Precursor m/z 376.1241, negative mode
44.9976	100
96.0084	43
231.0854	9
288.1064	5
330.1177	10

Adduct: [M+HCOO]-
Neutral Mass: 331.1256
Formula: C13H16F3N5O2
Smiles: CC(=O)NCC(=O)N1CCN(c2cc(C(F)(F)F)ncn2)CC1
Instrument: Orbitrap ID-X
Collision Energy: 20% (normalized)
